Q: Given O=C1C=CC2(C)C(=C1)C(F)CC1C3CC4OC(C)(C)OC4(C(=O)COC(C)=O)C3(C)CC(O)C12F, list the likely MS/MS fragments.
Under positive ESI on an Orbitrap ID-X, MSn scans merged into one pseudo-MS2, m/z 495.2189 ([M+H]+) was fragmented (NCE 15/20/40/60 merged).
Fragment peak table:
# S (over 30%)
337.1431, 319.1326, 291.1377, 121.0644 [C8H9O+], 43.0177 [C2H3O+]
# M (5 to 30%)
357.1493 [C21H22FO4+], 339.1386 [C21H20FO3+], 309.1481, 277.1220, 273.1271, 253.1219 [C17H17O2+], 223.1116, 171.0800, 159.0802 [C11H11O+], 147.0800 [C10H11O+], 145.0643 [C10H9O+], 105.0694 [C8H9+], 101.0229 [C4H5O3+], 95.0488 [C6H7O+], 91.0539 [C7H7+]
